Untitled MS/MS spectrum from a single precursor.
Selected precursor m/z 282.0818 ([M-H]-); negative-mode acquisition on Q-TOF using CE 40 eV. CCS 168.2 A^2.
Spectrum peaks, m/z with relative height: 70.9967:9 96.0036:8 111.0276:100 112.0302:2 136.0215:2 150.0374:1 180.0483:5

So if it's [M-H]-, the molecule itself is 282.0818 + 1.0073 = 283.0891 Da.
27 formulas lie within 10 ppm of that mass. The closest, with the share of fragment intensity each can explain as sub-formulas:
C14H13N5S -0.3 ppm, 100%
C8H12F3N5O3 -0.5 ppm, 100%
C13H17NO4S +4.4 ppm, 100%
Equal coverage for C13H17NO4S and C14H13N5S in the MS/MS; the formula we report is C13H17NO4S (+4.4 ppm, RDBE 6).
Breaking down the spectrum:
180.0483 C9H10NOS-, loss of C4H6O3
111.0276 C6H7S-, loss of C7H9NO4
96.0036 C5H4S-, loss of C8H12NO4
The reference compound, Cc1scc(C(=O)N2CCOCC2CC(=O)O)c1C, has the formula C13H17NO4S.
